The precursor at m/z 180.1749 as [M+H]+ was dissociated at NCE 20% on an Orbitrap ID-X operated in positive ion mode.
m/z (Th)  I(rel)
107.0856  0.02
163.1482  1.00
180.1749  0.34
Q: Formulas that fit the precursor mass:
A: C12H21N (+1.2 ppm)
Q: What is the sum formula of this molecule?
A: C12H21N
Q: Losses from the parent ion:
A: H3N (ammonia) to 163.1482
Q: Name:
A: Memantine
Q: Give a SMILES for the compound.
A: CC12CC3CC(C)(C1)CC(N)(C3)C2
